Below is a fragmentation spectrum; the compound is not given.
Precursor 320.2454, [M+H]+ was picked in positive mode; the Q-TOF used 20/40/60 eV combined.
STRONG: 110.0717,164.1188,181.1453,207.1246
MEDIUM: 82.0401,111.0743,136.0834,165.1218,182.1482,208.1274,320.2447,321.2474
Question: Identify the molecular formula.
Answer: C17H29N5O
Question: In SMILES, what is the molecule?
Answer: CCC1(CNC(=O)NC(c2nnc3n2CCC3)C(C)C)CCC1
